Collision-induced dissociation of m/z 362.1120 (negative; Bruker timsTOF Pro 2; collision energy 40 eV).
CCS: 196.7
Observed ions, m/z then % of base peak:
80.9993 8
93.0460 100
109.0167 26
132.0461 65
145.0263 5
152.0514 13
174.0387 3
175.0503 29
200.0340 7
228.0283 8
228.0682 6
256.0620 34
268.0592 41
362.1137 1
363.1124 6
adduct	[M-H]-
formula	C18H16F3N3O2
smiles	O=C(Nc1ccccn1)C1CC(=O)N(Cc2cccc(C(F)(F)F)c2)C1
